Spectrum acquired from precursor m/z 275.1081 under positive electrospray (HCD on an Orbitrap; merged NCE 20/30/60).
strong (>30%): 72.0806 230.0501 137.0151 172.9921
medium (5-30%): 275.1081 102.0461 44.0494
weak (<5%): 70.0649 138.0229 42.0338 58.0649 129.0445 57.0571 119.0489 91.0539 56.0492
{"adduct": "[M+H]+", "neutral_mass": "274.1004", "formula": "C13H20Cl2N2", "groups": "tertiary amine, benzene ring, aryl chloride", "smiles": "CN(C)CCN(C)CCc1ccc(Cl)c(Cl)c1"}
